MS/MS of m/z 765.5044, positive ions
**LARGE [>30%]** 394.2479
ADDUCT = [2M+Na]+
FORMULA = C22H33N3O2
INSTRUMENT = Bruker timsTOF Pro 2
COLLISION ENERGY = 40 eV
CCS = 286.3
